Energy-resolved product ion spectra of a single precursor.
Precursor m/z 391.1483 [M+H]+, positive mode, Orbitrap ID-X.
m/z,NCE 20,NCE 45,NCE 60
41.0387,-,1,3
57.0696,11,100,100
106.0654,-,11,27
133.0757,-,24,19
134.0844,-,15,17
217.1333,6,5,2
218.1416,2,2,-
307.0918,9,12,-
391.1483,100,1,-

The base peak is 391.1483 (C20H24FN2O3S+) when the collision energy is low and 57.0696 (C4H9+) when it is high.
Proposed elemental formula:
C20H23FN2O3S
Tentative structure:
Cc1cc(F)ccc1S(=O)(=O)Nc1ccc2c(c1)N(C(=O)C(C)(C)C)CC2
